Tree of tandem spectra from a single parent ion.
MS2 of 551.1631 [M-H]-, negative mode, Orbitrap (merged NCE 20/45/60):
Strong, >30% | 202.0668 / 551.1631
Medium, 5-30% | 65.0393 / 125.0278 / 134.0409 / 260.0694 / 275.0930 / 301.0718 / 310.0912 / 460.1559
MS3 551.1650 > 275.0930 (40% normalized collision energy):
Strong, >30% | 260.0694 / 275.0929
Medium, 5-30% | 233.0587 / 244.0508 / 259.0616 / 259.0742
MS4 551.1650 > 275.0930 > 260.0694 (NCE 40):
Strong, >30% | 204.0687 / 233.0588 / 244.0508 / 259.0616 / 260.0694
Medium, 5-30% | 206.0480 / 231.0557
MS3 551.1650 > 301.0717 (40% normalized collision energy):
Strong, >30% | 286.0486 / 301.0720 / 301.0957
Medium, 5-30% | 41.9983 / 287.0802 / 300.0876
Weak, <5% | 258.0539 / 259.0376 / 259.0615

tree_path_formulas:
C30H21F2N6O3- -(C14H10F2N2O2)-> C16H11N4O- -(CH3)-> C15H8N4O-
Question: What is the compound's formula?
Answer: C30H22F2N6O3
Question: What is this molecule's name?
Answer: Merestinib
Question: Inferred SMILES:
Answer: Cc1ccc(C(=O)Nc2ccc(Oc3cc4cnn(C)c4cc3-c3cn[nH]c3)c(F)c2)c(=O)n1-c1ccc(F)cc1
